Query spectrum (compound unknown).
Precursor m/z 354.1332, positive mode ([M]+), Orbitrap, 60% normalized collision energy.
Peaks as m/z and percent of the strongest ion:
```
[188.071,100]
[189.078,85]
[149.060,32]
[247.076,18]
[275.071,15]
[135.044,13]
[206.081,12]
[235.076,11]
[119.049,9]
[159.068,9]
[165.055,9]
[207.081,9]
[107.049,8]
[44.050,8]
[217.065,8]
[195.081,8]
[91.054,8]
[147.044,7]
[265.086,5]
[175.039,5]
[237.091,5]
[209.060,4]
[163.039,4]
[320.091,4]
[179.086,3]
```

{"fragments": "275.071 C18H11O3+; 189.078 C11H11NO2+; 188.071 C11H10NO2+; 149.060 C9H9O2+; 135.044 C8H7O2+", "diagnostic_ions": "135.044 = methylenedioxybenzyl or methoxybenzoyl, 107.049 = hydroxybenzyl, 91.054 = benzyl/tropylium", "formula": "C20H20NO5+", "smiles": "c12ccc3c(c1OCO2)C[N+]1(C)CCc2cc4c(cc2C1(O)C3)OCO4", "name": "Hydroprotopine"}
